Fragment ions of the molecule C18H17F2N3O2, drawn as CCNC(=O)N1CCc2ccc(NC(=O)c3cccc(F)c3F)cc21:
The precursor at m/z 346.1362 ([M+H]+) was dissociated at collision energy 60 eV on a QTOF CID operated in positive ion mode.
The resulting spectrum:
TALL (30-100%): 113.0201 / 141.0152 | MEDIUM (5-30%): 91.0545 / 116.0502 / 117.0578 / 118.0655 / 134.0606 / 136.0761 / 144.0446 | SHORT (0-5%): 106.0655 / 107.0494 / 133.0762 / 140.0314
Ion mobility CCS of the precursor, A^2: 182.2
